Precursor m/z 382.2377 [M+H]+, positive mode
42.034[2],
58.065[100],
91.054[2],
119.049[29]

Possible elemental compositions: C24H31NO3 (+0.1 ppm), C16H33ClFN5O2 (-0.7 ppm), C19H31F4NO2 (+3.5 ppm); 17 CHNOPSFCl formulas within 5 ppm. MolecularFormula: C24H31NO3. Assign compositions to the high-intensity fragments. 119.049 C8H7O+; 58.065 C3H8N+. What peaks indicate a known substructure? 91.054 = benzyl/tropylium; 58.065 = dimethyliminium. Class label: Depsides and depsidones. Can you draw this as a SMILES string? Cc1ccc(C(=O)Oc2ccc(C(CN(C)C)C3(O)CCCCC3)cc2)cc1. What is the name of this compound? Ansofaxine. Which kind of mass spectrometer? Orbitrap ID-X. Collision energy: NCE 60%.
